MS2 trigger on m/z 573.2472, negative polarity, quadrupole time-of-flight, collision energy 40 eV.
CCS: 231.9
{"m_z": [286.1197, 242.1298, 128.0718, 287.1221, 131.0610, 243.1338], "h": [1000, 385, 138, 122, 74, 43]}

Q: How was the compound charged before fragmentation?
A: [2M-H]-
Q: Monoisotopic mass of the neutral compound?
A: 287.1270
Q: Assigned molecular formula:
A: C15H17N3O3
Q: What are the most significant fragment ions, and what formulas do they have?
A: 286.1197 C15H16N3O3-, 242.1298 C14H16N3O-, 128.0718 C6H10NO2-
Q: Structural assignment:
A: CC1CN(C(=O)Cn2ncc3ccccc32)CC1C(=O)O
